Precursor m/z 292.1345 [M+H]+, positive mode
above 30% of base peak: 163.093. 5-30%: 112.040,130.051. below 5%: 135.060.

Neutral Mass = 291.1271
Formula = C16H18FNO3
Smiles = CC1CCc2c(F)cccc2C1NC(=O)C1CC1C(=O)O
Instrument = Bruker timsTOF Pro 2
Collision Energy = 20 eV
Ccs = 167.4
